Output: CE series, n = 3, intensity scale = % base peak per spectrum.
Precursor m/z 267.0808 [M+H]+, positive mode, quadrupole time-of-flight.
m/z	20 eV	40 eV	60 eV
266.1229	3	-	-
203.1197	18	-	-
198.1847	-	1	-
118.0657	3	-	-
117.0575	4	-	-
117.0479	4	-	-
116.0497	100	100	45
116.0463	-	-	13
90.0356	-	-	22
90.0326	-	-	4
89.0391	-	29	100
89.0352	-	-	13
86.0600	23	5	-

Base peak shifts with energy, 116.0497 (C8H6N+) first, then 89.0391 (C7H5+) at the top of the ramp.
FORMULA: C12H14N2O3S
SMILES: N#Cc1ccccc1CS(=O)(=O)N1CCOCC1
